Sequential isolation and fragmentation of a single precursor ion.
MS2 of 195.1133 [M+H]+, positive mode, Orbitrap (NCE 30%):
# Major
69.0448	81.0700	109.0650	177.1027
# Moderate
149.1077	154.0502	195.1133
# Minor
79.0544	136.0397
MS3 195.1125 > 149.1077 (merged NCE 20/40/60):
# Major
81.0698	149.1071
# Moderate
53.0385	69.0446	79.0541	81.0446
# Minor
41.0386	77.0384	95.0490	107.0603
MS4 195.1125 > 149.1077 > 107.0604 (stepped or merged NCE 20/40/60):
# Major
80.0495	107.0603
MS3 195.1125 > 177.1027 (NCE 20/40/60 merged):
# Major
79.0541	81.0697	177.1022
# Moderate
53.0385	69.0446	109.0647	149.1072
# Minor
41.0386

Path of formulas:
C10H15N2O2+ -(CH2O2)-> C9H13N2+ -(C3H6)-> C6H7N2+
C10H15N2O2+ -(H2O)-> C10H13N2O+
FORMULA	C10H14N2O2
SMILES	O=C(O)C1CCCCC1n1cccn1
